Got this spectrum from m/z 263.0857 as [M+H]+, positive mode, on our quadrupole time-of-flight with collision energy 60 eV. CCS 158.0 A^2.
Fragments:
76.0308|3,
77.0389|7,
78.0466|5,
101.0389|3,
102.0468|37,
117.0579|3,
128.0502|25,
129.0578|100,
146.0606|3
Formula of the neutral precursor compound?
C13H14N2O2S
SMILES:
O=S(=O)(c1cccc2ncccc12)N1CCCC1
